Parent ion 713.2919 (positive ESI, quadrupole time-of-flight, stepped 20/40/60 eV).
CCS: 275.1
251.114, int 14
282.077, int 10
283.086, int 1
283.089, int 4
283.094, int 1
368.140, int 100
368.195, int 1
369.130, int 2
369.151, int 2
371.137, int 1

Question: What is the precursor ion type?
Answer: [2M+Na]+
Question: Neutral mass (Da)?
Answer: 345.1511
Question: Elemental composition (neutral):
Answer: C18H23N3O2S
